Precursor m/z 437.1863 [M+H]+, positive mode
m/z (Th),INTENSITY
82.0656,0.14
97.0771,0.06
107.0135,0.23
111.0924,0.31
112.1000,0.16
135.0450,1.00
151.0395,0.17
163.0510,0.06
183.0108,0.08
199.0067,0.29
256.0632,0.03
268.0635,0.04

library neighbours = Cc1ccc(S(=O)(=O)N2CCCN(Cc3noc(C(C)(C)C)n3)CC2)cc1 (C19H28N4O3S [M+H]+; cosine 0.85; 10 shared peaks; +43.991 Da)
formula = C20H28N4O5S
smiles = CC(C)(C)c1nc(CN2CCCN(S(=O)(=O)c3ccc4c(c3)OCCO4)CC2)no1
name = 1-[(5-tert-butyl-1,2,4-oxadiazol-3-yl)methyl]-4-(2,3-dihydro-1,4-benzodioxine-6-sulfonyl)-1,4-diazepane
instrument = Bruker timsTOF Pro 2
collision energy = 60 eV
ccs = 207.8
